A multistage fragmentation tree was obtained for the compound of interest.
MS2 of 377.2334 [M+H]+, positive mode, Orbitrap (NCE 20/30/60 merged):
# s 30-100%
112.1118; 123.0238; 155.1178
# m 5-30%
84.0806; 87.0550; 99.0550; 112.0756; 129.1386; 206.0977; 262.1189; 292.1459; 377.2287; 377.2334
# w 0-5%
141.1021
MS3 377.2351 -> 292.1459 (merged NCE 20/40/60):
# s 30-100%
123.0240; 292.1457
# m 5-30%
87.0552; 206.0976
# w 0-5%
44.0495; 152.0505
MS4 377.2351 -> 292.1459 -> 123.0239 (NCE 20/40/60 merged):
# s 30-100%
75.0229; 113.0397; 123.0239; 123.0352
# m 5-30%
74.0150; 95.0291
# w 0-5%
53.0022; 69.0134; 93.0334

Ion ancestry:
C20H30FN4O2+ -(C5H11N)-> C15H19FN3O2+ -(C8H15N3O)-> C7H4FO+
FORMULA	C20H29FN4O2
SMILES	O=C(NCCN1CCCCC1)NC1CCN(C(=O)c2ccccc2F)CC1
